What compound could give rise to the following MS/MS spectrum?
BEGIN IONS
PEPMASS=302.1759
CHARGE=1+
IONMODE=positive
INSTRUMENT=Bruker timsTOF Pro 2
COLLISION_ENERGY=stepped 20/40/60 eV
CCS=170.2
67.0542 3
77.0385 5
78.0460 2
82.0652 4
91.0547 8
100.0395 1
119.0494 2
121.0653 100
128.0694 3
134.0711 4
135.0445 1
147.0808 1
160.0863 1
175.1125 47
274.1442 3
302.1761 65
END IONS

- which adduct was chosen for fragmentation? [M+H]+
- Mass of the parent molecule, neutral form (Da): 301.1678
- What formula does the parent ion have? C18H24NO3+
- Candidate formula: C18H23NO3
- Detected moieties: amide, methoxy, benzene ring
- Structure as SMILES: COc1ccc(C2(C(=O)N3CCC34COC4)CCCC2)cc1
